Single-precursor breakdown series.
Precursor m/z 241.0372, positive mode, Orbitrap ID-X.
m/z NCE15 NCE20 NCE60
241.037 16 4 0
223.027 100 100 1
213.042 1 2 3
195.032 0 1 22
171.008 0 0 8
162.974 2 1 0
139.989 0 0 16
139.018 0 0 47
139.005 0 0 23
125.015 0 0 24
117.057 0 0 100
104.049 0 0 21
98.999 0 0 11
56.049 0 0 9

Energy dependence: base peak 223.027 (C10H8ClN2O2+) at low CE -> 117.057 (C8H7N+) at high CE.
What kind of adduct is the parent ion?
[M+H]+
Product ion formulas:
223.027 C10H8ClN2O2+; 195.032 C9H8ClN2O+; 139.989 C6H3ClNO+; 139.005 C6H4ClN2+; 125.015 C7H6Cl+; 117.057 C8H7N+; 104.049 C7H6N+
What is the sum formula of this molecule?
C10H9ClN2O3
Enter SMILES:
O=C(O)c1cc(N2CCNC2=O)ccc1Cl
Name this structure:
2-chloro-5-(2-oxoimidazolidin-1-yl)benzoic acid
